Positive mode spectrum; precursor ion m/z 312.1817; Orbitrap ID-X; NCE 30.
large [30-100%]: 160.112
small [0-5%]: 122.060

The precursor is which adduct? [M+H]+. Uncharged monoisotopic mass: 311.1746. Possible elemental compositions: C17H21N5O (-0.6 ppm), C9H23ClFN9 (-1.5 ppm), C16H25NO5 (+3.7 ppm); 10 CHNOPSFCl formulas within 5 ppm. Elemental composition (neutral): C17H21N5O. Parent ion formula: C17H22N5O+. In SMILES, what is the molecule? CN(C)c1ccc(C2(C(=O)N3CC(n4cncn4)C3)CC2)cc1.
